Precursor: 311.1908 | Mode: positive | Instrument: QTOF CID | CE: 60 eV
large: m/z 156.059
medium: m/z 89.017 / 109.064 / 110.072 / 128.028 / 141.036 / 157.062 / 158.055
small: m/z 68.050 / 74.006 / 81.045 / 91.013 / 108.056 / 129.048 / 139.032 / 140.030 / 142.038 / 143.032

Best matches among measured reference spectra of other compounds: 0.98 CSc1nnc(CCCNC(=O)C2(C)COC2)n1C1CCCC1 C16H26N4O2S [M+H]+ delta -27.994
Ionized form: [M+H]+
What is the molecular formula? C15H26N4OS
Assigned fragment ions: 156.059 C6H10N3S+; 128.028 C4H6N3S+; 109.064 C7H9O+; 68.050 C4H6N+
Canonical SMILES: CSc1nnc(CCCNC(=O)C2CCC2)n1CC(C)C
